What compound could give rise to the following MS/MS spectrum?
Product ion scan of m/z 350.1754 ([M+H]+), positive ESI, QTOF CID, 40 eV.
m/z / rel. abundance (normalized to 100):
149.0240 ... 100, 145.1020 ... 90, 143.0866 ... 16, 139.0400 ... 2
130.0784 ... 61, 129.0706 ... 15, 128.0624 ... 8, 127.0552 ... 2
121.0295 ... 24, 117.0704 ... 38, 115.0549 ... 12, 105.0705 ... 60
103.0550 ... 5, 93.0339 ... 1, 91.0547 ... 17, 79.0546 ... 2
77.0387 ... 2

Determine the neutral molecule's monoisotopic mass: 349.1678
Ion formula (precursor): C22H24NO3+
MS2 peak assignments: 149.0240 C8H5O3+, 145.1020 C11H13+, 130.0784 C10H10+, 117.0704 C9H9+, 105.0705 C8H9+
Interpret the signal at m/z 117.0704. C9H9+
Interpret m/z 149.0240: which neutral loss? C14H19N
Which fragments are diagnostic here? 91.0547 = benzyl/tropylium
What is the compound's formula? C22H23NO3
From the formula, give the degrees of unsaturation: 12
Which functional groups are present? carboxylic acid, amide, benzene ring
Give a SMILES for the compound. c1(C2CC(N(C(=O)c3ccc(C(=O)O)cc3)C3CC3)C2)ccccc1C
